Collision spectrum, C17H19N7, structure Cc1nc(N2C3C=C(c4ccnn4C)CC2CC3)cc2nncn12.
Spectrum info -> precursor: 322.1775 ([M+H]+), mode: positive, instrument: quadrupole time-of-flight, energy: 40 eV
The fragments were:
173.108; 1000
150.078; 585
322.178; 395
95.061; 374
91.055; 283
109.052; 265
147.092; 241
158.085; 117
188.094; 114
145.078; 113
131.074; 73
